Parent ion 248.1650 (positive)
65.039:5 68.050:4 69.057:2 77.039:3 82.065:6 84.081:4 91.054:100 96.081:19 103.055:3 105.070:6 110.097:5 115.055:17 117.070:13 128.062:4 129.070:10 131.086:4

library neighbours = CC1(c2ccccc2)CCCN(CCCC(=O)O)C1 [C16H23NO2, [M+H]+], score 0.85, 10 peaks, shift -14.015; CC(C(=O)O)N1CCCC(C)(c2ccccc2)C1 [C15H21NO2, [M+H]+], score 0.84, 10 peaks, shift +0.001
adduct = [M+H]+
candidate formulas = C8H21N7S (-0.8 ppm), C15H21NO2 (+2.0 ppm), C8H18FN7O (+8.2 ppm); 5 CHNOPSFCl formulas within 10 ppm
formula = C15H21NO2
fragments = 129.070 C10H9+; 117.070 C9H9+; 115.055 C9H7+; 96.081 C6H10N+; 91.054 C7H7+
diagnostic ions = 91.054 = benzyl/tropylium; 84.081 = tetrahydropyridinium (piperidine type)
smiles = c1ccc(CC2CCN(C(C)C(=O)O)CC2)cc1
instrument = Bruker timsTOF Pro 2
collision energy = 60 eV
ccs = 161.4
